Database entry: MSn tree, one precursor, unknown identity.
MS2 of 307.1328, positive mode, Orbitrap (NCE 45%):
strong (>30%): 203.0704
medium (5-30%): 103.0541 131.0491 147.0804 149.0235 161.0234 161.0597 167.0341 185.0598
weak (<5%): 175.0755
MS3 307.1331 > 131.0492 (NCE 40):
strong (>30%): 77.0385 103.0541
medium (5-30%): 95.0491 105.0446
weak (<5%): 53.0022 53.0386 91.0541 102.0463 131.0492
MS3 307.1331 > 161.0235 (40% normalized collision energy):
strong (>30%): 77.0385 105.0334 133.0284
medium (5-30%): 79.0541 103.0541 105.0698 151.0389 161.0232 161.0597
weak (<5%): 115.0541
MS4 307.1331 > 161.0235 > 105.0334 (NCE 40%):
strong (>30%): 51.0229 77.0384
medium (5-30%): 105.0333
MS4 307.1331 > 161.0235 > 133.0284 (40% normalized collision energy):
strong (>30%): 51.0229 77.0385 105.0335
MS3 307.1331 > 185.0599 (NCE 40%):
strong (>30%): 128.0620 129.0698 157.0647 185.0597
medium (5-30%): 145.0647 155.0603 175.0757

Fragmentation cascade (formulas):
C20H19O3+ -(C11H12O2)-> C9H7O+
C20H19O3+ -(C11H14)-> C9H5O3+ -(C2O2)-> C7H5O+
C20H19O3+ -(C11H14)-> C9H5O3+ -(CO)-> C8H5O2+
C20H19O3+ -(C8H10O)-> C12H9O2+
ADDUCT	[M+H]+
FORMULA	C20H18O3
NP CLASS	Shikimates and Phenylpropanoids / Flavonoids / Chalcones
NAME	lonchocarpin
SMILES	CC1(C)C=Cc2c(ccc(C(=O)C=Cc3ccccc3)c2O)O1
MAIN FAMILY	Fabaceae
